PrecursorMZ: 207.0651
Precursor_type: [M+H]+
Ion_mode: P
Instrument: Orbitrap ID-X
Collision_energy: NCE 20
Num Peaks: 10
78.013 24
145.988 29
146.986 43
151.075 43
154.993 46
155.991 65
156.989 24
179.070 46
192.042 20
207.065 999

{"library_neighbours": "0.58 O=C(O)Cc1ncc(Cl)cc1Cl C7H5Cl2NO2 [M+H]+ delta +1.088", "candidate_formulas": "C11H10O4 (-0.4 ppm), C9H12F2OS (+0.6 ppm), C6H11ClN4O2 (+3.7 ppm), C5H11N4O3P (+4.6 ppm)", "formula": "C11H10O4", "np_class": "Shikimates and Phenylpropanoids; Coumarins", "smiles": "COc1cc2ccc(=O)oc2cc1OC", "name": "Scoparone", "reported_from": "Artemisia capillaris, Artemisia scoparia, Zanthoxylum nitidum, Citrus reticulata and others"}
